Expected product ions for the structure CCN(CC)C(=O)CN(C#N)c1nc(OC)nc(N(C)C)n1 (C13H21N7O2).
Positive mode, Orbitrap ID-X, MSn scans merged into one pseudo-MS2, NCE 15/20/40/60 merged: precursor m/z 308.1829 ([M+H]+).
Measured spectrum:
# high (above 30% of base peak)
265.177 [C12H21N6O+]; 235.094 [C9H11N6O2+]; 96.055 [C4H6N3+]
# mid (5-30%)
308.183 [C13H22N7O2+]; 220.119 [C10H14N5O+]; 207.099 [C8H11N6O+]; 171.088; 170.104 [C6H12N5O+]; 96.081 [C6H10N+]; 85.076; 71.060; 68.049 [C4H6N+]
